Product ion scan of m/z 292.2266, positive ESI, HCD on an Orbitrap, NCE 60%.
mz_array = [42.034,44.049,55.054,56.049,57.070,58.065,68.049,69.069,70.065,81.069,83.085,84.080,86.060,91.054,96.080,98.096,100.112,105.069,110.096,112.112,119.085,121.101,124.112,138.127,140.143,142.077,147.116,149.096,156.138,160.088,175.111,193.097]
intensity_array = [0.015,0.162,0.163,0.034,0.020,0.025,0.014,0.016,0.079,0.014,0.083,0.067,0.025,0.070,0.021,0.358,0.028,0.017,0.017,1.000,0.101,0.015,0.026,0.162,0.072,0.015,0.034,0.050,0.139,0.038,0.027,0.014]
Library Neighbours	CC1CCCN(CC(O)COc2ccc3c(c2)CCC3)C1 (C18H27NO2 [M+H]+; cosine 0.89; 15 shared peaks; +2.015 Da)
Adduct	[M+H]+
Candidate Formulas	C13H30ClN5 (+1.2 ppm), C18H29NO2 (-1.7 ppm), C11H26FN7O (+3.6 ppm), C11H29N7S (-4.1 ppm)
Formula	C18H29NO2
Smiles	C(Oc1cc(C)cc(C)c1C)C(O)CN1CCCCC1C
